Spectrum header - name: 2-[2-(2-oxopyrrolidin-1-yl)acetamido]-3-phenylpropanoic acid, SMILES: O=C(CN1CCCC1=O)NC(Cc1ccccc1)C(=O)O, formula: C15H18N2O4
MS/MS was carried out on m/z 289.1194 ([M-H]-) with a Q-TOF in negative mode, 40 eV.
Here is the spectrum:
high, 30-100%: 91.0550 [C7H7-]; 103.0548 [C8H7-]; 147.0453 [C9H7O2-]; 164.0716 [C9H10NO2-]. mid, 5-30%: 72.0088 [C2H2NO2-]; 84.0444 [C4H6NO-]; 116.0503 [C8H6N-]; 141.0666 [C6H9N2O2-]; 153.0679 [C7H9N2O2-]. low, 0-5%: 147.0824 [C10H11O-]; 175.0862 [C10H11N2O-]; 186.0905; 228.1036 [C14H14NO2-].
